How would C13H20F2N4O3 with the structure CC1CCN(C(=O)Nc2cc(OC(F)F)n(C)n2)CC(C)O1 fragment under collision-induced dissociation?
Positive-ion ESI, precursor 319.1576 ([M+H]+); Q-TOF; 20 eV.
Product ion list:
STRONG (30-100%): 130.1233 [C7H16NO+] / 319.1581 [C13H21F2N4O3+] / 190.0430 [C6H6F2N3O2+] | MEDIUM (5-30%): 88.0765 [C4H10NO+] / 156.1028 [C8H14NO2+] / 114.0558 [C5H8NO2+]
CCS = 174.0
